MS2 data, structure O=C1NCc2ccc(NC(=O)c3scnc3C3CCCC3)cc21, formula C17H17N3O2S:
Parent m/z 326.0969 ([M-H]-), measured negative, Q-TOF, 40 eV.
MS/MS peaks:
125.042 100
173.036 41 C9H5N2O2-
152.054 7 C8H10NS-
118.030 3 C7H4NO-
96.004 3 C5H4S-
CCS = 183.9
